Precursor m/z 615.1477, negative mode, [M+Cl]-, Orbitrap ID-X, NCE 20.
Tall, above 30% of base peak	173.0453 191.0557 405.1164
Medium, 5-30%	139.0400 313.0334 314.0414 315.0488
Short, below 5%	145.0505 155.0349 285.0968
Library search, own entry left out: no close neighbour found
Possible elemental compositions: C25H33F4N2O5PS (-0.2 ppm), C27H32O14 (-1.6 ppm), C22H29FN10O4S2 (-2.7 ppm); 375 CHNOPSFCl formulas within 5 ppm
Formula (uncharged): C27H32O14
Peak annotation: 191.0557 C7H11O6-, 173.0453 C7H9O5-, 139.0400 C7H7O3-
Any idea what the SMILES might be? O=C(OCC1OC(Oc2ccc(O)cc2COC(=O)C2(O)C(O)CCC(O)C2O)C(O)C(O)C1O)c1ccccc1
